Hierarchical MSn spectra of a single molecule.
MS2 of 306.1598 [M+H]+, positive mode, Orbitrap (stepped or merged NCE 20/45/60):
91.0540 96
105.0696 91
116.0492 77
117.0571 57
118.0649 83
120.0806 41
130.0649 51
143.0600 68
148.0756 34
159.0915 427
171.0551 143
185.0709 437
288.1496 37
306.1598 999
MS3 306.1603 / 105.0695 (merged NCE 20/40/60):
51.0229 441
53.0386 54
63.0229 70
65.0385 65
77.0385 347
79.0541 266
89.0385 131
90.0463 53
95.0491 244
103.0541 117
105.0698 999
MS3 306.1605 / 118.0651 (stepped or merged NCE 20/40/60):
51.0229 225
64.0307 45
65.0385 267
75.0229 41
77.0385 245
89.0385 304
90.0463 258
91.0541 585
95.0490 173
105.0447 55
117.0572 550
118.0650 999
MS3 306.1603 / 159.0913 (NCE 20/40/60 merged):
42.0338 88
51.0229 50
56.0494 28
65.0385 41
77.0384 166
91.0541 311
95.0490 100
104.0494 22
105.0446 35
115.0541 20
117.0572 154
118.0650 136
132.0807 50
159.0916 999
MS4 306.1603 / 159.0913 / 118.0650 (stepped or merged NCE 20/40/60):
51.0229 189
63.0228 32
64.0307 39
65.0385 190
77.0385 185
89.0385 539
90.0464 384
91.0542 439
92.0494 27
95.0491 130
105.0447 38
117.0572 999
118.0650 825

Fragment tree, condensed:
C19H20N3O+, minus C11H11N3O gives C8H9+
C19H20N3O+, minus C11H12N2O gives C8H8N+
C19H20N3O+, minus C9H9NO gives C10H11N2+, minus C2H3N gives C8H8N+
Q: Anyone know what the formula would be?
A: C19H19N3O
Q: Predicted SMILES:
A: Cc1ccc(C)c(NC(=O)c2cc(C)nn2-c2ccccc2)c1
